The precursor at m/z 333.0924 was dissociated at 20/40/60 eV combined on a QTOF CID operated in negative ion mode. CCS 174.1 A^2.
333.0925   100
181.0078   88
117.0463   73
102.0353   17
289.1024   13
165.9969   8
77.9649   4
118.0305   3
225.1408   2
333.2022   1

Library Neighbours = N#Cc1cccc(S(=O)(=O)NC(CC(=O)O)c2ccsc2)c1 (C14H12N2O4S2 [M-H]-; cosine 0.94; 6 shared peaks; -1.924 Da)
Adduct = [M-H]-
Neutral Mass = 334.0987
Candidate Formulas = C15H16FN4O2P (+0.6 ppm), C16H18N2O4S (+2.8 ppm), C9H21ClFN4O4P (+7.1 ppm), C13H22N2O4S2 (-7.3 ppm); 89 CHNOPSFCl formulas within 10 ppm
Formula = C16H18N2O4S
Rdbe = 9
Smiles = N#Cc1ccccc1S(=O)(=O)N1CCC(C2(C(=O)O)CC2)CC1
